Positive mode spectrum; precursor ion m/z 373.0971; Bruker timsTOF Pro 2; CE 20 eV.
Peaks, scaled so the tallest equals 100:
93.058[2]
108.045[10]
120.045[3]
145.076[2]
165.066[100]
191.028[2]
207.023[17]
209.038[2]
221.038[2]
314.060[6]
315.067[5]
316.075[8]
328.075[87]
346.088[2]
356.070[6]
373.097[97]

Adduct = [M+H]+
Precursor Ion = C17H17N4O4S+
Formula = C17H16N4O4S
Rdbe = 12
Groups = amide, aniline nitrogen, sulfonamide, benzene ring, pyrazole
Name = 2-[4-(1-phenyl-1H-pyrazole-4-sulfonamido)phenoxy]acetamide
Smiles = NC(=O)COc1ccc(NS(=O)(=O)c2cnn(-c3ccccc3)c2)cc1
